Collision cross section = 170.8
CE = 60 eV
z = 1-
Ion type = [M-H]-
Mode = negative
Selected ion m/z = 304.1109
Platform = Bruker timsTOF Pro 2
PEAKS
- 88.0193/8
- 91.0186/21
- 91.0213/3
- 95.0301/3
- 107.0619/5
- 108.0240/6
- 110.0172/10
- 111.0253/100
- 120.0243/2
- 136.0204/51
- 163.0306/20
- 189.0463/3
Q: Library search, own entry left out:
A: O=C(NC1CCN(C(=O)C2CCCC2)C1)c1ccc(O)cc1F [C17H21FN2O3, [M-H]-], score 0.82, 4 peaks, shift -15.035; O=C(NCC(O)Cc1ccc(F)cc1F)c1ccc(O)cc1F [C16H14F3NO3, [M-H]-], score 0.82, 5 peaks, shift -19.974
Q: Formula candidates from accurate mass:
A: C15H16FN3O3 (+2.0 ppm), C9H18F3N3O5 (-5.5 ppm), C10H22F2NO5P (-7.2 ppm), C8H21F2N5OS2 (+8.6 ppm); 41 CHNOPSFCl formulas within 10 ppm
Q: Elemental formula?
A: C15H16FN3O3
Q: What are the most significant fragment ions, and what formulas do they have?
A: 136.0204 C7H3FNO-; 111.0253 C6H4FO-; 108.0240 C6H3FN-; 107.0619 C6H7N2-; 91.0186 C6H3O-; 88.0193 C6H2N-
Q: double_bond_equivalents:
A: 9
Q: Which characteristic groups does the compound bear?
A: amide, phenol, benzene ring, piperidine, aryl fluoride
Q: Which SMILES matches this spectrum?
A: Cc1noc(C2CCCCN2C(=O)c2cc(F)ccc2O)n1
